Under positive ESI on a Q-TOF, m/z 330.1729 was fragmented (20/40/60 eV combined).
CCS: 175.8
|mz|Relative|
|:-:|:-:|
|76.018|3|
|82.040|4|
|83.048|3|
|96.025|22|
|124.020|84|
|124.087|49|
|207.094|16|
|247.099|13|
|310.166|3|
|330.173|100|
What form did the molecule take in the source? [M+H]+
Neutral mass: 329.1652
Best-matching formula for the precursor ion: C17H21FN5O+
Peak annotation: 124.087 C6H10N3+, 124.020 C6H3FNO+, 96.025 C5H3FN+
Formula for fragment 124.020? C6H3FNO+
Neutral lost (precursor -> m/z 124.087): C11H11FN2O
Formula: C17H20FN5O
rdbe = 10
Which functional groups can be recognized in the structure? amide, pyridine, piperidine, aryl fluoride
Suggested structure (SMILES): O=C(c1ccncc1F)N1CCCCC1c1nnc2n1CCCC2
